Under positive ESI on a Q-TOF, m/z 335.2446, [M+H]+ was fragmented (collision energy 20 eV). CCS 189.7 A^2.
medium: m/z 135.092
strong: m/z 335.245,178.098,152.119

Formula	C18H30N4O2
Precursor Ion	C18H31N4O2+
Fragments	178.098 C9H12N3O+, 152.119 C8H14N3+, 135.092 C8H11N2+
Smiles	CC(C)OC1CC(NC(=O)NCc2cccc(N(C)C)n2)C1(C)C
Name	3-[2,2-dimethyl-3-(propan-2-yloxy)cyclobutyl]-1-{[6-(dimethylamino)pyridin-2-yl]methyl}urea
